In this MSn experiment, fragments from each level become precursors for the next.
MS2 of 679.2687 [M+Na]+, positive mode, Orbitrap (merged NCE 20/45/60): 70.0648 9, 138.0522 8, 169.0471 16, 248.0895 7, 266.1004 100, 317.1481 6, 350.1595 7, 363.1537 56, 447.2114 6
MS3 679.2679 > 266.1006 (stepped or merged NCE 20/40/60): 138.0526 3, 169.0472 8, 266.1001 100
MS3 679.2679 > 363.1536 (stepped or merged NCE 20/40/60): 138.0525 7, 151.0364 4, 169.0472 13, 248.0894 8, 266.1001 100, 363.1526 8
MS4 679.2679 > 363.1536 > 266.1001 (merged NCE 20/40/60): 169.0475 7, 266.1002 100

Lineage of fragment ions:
C30H44N2NaO14+ -(C19H27NO9)-> C11H17NNaO5+
C30H44N2NaO14+ -(C14H20O8)-> C16H24N2NaO6+ -(C5H7NO)-> C11H17NNaO5+
FORMULA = C30H44N2O14
SMILES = O=C(OCOC(=O)C1CCCN1C(=O)CCCCC(=O)N1CCCC1C(=O)OCOC(=O)OC1CCOCC1)OC1CCOCC1
NAME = amyloid P-IN-1
